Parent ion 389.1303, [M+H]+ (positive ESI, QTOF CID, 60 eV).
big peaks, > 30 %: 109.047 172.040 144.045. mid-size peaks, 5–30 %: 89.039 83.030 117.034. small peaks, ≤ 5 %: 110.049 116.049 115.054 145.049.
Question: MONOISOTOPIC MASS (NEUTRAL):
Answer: 388.1223
Question: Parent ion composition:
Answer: C23H18FN2O3+
Question: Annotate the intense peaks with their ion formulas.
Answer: 144.045 C9H6NO+; 89.039 C7H5+
Question: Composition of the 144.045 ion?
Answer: C9H6NO+
Question: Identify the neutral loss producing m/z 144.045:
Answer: C14H12FNO2
Question: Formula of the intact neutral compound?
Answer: C23H17FN2O3
Question: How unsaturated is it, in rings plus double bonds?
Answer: 16
Question: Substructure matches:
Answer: amide, benzene ring, pyridine, aryl fluoride
Question: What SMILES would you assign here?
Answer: O=C(Nc1cccc(OCc2cccc(F)c2)c1)c1c[nH]c(=O)c2ccccc12
